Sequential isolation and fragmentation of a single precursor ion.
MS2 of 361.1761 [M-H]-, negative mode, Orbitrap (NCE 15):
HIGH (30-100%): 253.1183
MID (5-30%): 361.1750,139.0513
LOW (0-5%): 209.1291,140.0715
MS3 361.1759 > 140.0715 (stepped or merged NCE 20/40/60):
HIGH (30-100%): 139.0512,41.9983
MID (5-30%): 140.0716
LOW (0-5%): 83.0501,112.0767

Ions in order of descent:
C19H25N2O5- -(C12H15NO3)-> C7H10NO2-
What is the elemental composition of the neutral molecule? C19H26N2O5
Compound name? Prolylleucine
Structure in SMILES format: CC(C)CC(NC(=O)C1CCCN1C(=O)OCc1ccccc1)C(=O)O
